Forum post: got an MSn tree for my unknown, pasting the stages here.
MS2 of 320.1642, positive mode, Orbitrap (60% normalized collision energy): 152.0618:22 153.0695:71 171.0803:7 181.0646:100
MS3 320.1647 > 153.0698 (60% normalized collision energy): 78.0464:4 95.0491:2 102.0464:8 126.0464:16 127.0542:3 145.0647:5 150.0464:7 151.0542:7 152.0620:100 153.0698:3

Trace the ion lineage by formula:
C21H22NO2+ -(C9H13NO2)-> C12H9+
Question: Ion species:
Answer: [M+H]+
Question: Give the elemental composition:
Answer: C21H21NO2
Question: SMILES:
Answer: O=C(c1ccc(-c2ccccc2)cc1)N1CC2CC3CC2C1C3O
